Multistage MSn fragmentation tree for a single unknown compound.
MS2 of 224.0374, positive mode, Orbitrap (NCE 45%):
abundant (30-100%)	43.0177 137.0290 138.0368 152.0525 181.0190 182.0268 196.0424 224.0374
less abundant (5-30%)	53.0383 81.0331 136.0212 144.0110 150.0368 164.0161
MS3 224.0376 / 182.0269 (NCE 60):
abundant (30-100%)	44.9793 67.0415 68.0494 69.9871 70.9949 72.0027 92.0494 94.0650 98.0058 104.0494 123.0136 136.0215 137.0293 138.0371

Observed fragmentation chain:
C10H10NO3S+, minus C2H2O gives C8H8NO2S+
{"adduct": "[M+H]+", "formula": "C10H9NO3S", "smiles": "Cc1ccc(-c2nc(C)c(C(=O)O)s2)o1"}
